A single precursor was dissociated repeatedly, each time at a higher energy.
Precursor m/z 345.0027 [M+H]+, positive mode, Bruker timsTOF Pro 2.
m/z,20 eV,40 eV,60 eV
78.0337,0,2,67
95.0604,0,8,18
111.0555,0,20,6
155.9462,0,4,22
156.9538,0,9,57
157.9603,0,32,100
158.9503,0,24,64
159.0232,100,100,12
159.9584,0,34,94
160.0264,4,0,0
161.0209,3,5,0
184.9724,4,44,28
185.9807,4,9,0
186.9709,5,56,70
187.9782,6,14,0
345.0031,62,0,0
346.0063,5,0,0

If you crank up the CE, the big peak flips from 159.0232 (C5H7N2O2S+) to 157.9603 (C5H5BrN+).
FRAGMENTS: 184.9724 C6H6BrN2+; 159.0232 C5H7N2O2S+; 157.9603 C5H5BrN+; 156.9538 C5H4BrN+; 95.0604 C5H7N2+; 78.0337 C5H4N+
FORMULA: C11H13BrN4O2S
SMILES: n1cc(S(=O)(=O)N(C)c2cc(Br)ccn2)cn1CC
NAME: N-(4-bromopyridin-2-yl)-1-ethyl-N-methyl-1H-pyrazole-4-sulfonamide
